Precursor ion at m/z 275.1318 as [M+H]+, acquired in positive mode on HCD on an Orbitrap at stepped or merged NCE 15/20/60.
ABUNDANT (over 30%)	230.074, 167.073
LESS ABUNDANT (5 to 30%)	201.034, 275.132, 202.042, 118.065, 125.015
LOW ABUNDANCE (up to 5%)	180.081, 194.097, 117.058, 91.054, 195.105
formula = C16H19ClN2
smiles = c1(Cl)ccc(C(CCN(C)C)c2ccccn2)cc1
name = Dexchlorpheniramine
